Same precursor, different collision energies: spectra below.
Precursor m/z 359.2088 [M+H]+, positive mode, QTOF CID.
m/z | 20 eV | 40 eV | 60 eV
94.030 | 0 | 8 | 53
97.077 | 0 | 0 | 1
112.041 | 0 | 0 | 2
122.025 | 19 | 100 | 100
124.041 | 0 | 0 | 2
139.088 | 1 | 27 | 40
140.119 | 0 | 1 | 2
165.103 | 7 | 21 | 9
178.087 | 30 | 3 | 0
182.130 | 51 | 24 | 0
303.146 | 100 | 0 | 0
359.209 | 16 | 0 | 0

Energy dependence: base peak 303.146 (C15H19N4O3+) at low CE -> 122.025 (C6H4NO2+) at high CE.
1. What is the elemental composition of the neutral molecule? C19H26N4O3
2. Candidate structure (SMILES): C(=O)(c1cccnc1OCC(C)C)N1CCCC(c2nnc(C)o2)C1C
